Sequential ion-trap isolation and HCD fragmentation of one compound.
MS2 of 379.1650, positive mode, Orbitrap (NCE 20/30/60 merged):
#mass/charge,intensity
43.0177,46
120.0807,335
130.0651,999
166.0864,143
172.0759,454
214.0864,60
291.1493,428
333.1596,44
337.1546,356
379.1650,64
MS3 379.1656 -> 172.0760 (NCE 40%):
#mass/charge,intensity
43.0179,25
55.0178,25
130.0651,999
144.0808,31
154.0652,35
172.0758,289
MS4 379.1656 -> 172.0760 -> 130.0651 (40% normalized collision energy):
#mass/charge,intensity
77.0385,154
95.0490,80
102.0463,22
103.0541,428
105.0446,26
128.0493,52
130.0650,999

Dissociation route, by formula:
C22H23N2O4+ -(C11H13NO3)-> C11H10NO+ -(C2H2O)-> C9H8N+
State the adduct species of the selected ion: [M+H]+
Formula: C22H22N2O4
Propose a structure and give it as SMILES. C(Cn1cc(C(C)=O)c2ccccc21)C(=O)NC(Cc1ccccc1)C(=O)O
What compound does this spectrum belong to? EiM08-13451
